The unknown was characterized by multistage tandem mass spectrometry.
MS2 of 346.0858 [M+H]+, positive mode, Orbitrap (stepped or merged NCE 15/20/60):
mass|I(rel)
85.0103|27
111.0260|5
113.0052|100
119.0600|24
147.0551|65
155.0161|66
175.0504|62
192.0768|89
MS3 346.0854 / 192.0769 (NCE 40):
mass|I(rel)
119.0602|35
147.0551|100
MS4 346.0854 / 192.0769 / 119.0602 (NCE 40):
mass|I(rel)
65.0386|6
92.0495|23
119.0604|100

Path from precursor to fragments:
C16H16N3O4S+, minus C7H6O2S gives C9H10N3O2+, minus C2H3NO2 gives C7H7N2+
formula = C16H15N3O4S
smiles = O=C(O)CC(NC(=O)Cn1c(=O)[nH]c2ccccc21)c1cccs1
